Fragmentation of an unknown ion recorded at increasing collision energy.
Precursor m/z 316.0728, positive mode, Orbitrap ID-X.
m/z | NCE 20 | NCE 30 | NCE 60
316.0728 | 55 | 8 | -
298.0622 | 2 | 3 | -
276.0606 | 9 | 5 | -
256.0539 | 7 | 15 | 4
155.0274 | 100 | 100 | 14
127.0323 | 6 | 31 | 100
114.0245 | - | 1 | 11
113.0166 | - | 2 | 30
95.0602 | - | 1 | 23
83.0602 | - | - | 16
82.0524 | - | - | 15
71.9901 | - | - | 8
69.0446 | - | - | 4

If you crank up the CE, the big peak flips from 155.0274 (C6H7N2OS+) to 127.0323 (C5H7N2S+).
Adduct	[M+H]+
Formula	C13H12F3N3OS
Smiles	Cn1ccnc1SCC(=O)Nc1ccccc1C(F)(F)F
Name	2-[(1-methyl-1H-imidazol-2-yl)sulfanyl]-N-[2-(trifluoromethyl)phenyl]acetamide
